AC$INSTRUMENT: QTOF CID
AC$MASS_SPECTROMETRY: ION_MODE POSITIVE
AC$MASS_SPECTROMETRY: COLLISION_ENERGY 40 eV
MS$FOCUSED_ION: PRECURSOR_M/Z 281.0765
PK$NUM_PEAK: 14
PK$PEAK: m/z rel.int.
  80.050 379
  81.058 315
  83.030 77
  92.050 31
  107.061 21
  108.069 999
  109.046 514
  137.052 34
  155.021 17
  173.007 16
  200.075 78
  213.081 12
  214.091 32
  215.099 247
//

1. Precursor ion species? [M+H]+
2. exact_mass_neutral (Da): 280.0682
3. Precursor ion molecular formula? C13H14FN2O2S+
4. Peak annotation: 109.046 C7H6F+, 108.069 C6H8N2+, 92.050 C6H6N+
5. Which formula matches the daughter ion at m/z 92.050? C6H6N+
6. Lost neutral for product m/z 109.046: C6H8N2O2S
7. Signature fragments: 109.046 = fluorobenzyl
8. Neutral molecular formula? C13H13FN2O2S
9. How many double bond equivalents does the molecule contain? 8
10. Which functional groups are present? sulfonamide, benzene ring, pyridine, aryl fluoride
11. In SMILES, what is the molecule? Cc1ccnc(NS(=O)(=O)c2ccc(F)c(C)c2)c1
